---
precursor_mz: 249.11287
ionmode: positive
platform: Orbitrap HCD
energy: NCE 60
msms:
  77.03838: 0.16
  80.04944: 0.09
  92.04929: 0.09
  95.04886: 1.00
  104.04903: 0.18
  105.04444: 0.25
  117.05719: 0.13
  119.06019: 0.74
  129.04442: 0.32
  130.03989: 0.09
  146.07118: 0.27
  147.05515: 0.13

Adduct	[M+H]+
Candidate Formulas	C7H16N6O2S (+0.2 ppm), C11H17FO5 (-1.6 ppm), C15H12N4 (-2.4 ppm), C12H18F2OS (+3.8 ppm); 6 CHNOPSFCl formulas within 5 ppm
Formula	C15H12N4
Fragments	129.04442 C8H5N2+, 105.04444 C6H5N2+, 77.03838 C6H5+
Diagnostic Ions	77.03838 = phenyl
Rdbe	12
Smiles	Cc1nc2ccccc2nc1N=Nc1ccccc1
